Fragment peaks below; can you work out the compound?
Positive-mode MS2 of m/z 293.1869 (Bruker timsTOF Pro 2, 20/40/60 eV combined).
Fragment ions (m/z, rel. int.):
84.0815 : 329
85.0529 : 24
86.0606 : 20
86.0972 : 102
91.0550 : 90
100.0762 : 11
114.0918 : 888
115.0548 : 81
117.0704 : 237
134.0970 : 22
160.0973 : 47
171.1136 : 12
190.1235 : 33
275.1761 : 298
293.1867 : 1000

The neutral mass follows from [M+H]+ as 293.1869 - 1.0073 = 292.1796 Da.
At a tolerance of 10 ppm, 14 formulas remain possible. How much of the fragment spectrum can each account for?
C16H24N2O3 +3.2 ppm, 95%
C11H25ClN6O +6.1 ppm, 71%
C10H25N6O2P +6.7 ppm, 78%
Scoring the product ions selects C16H24N2O3 (mass error +3.2 ppm, RDBE 6).
Given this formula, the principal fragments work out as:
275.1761 C16H23N2O2+, loss of water (H2O)
190.1235 C12H16NO+, loss of C4H9NO2
160.0973 C7H14NO3+, loss of C9H11N
117.0704 C9H9+, loss of C7H16N2O3
115.0548 C9H7+, loss of C7H18N2O3
114.0918 C6H12NO+, loss of C10H13NO2
91.0550 C7H7+, loss of C9H18N2O3; benzyl/tropylium
86.0972 C5H12N+, loss of C11H13NO3
84.0815 C5H10N+, loss of C11H15NO3
Which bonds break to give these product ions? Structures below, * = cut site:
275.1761 *C(CNC(=O)C1CN(CC)CCO1)Cc1ccccc1
117.0704 *CC(*)Cc1ccccc1
115.0548 *CC(*)Cc1ccccc1
114.0918 *C1CN(CC)CCO1
Compound: CCN1CCOC(C(=O)NCC(O)Cc2ccccc2)C1; Formula: C16H24N2O3
